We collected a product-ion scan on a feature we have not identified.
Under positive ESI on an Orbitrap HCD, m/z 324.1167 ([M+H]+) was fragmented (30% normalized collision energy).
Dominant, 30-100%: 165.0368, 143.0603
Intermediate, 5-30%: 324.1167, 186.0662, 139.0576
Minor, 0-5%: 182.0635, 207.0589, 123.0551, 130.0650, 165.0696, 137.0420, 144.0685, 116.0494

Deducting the [M+H]+ adduct from the precursor gives 324.1167 - 1.0073 = 323.1094 Da.
Against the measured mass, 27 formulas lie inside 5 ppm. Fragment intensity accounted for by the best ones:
C18H17N3OS +0.6 ppm, 100%
C10H13N9O4 +1.2 ppm, 100%
C8H15F2N9OS +1.8 ppm, 100%
C15H18FN3O2S -2.9 ppm, 100%
C7H20ClF2N7OS -3.8 ppm, 76%
The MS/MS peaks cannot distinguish C18H17N3OS from C10H13N9O4. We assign C18H17N3OS (+0.6 ppm error, RDBE 12).
Can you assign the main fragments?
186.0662 C10H8N3O+, loss of C8H10S
182.0635 C9H12NOS+, loss of C9H6N2
165.0368 C9H9OS+, loss of C9H9N3
143.0603 C9H7N2+, loss of C9H11NOS
139.0576 C8H11S+, loss of C10H7N3O
Putative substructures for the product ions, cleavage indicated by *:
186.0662 *C(=O)NN=Cc1c[nH]c2ccccc12
182.0635 *NC(=O)c1csc2c1CCCC2
165.0368 *C(=O)c1csc2c1CCCC2
143.0603 *N=Cc1c[nH]c2ccccc12
Conclusion: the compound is O=C(NN=Cc1c[nH]c2ccccc12)c1csc2c1CCCC2, formula C18H17N3OS.
